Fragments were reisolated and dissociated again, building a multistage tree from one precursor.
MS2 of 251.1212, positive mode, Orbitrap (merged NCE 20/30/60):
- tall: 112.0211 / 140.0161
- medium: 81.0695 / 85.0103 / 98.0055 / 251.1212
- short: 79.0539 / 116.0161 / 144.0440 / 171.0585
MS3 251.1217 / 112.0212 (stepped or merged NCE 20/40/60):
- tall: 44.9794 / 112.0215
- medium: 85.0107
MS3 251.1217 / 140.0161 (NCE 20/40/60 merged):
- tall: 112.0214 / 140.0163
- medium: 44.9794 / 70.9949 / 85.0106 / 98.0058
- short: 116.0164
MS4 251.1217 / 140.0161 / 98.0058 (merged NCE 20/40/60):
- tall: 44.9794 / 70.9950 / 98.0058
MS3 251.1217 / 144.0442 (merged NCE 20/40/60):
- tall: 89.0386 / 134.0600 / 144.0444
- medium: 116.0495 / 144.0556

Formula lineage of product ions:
C13H19N2OS+, minus C8H13NO gives C5H6NS+
C13H19N2OS+, minus C7H13N gives C6H6NOS+, minus C2H2O gives C4H4NS+
Identify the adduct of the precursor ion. [M+H-H2O]+. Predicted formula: C13H20N2O2S. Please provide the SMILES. CN(CC1(O)CCCC1)C(=O)CCc1cscn1.
